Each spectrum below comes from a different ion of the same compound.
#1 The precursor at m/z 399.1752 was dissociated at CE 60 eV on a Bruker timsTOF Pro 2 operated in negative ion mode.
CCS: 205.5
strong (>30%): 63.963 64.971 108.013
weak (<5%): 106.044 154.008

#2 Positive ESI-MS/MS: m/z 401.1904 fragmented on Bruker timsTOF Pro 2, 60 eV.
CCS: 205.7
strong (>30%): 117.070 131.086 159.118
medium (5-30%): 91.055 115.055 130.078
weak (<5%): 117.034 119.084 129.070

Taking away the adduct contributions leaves 400.1825 from 399.1752 as [M-H]-, 400.1831 from 401.1904 as [M+H]+.
Formula: C22H28N2O3S
Fragments: from the [M-H]- precursor, 108.013 C2H6NO2S-, 64.971 HO2S-, 63.963 O2S-
Smiles: Cc1ccc(S(=O)(=O)N(C)C)cc1C(=O)NC(C)c1ccc2c(c1)CCCC2
